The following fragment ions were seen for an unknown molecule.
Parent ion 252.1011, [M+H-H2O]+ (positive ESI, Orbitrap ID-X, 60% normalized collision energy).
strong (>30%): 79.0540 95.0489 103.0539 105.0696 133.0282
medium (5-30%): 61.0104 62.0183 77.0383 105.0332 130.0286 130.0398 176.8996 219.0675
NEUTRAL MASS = 269.1052
FRAGMENTS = 133.0282 C8H5O2+, 105.0696 C8H9+, 103.0539 C8H7+, 95.0489 C6H7O+, 79.0540 C6H7+
DIAGNOSTIC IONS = 105.0332 = benzoyl; 77.0383 = phenyl
FORMULA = C16H15NO3
RDBE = 10
SMILES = Cc1cccc(C)c1NC(=O)c1ccccc1C(=O)O
NAME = Ftaxilide
